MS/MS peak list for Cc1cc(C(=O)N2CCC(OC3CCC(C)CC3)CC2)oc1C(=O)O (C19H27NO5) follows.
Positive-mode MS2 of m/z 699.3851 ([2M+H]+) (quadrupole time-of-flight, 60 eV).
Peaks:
tall (> 30 %) | 153.019 236.092 254.103
medium (5–30 %) | 182.044
short (≤ 5 %) | 97.102 350.196
